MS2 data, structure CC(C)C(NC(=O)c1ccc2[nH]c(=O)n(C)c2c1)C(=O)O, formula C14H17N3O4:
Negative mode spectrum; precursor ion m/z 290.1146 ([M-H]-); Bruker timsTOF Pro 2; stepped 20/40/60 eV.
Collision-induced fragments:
m/z 246.124; RelativeIntensity 100; id C13H16N3O2-
m/z 147.057; RelativeIntensity 96; id C8H7N2O-
m/z 290.115; RelativeIntensity 85; id C14H16N3O4-
m/z 132.033; RelativeIntensity 17; id C7H4N2O-
m/z 89.026; RelativeIntensity 2
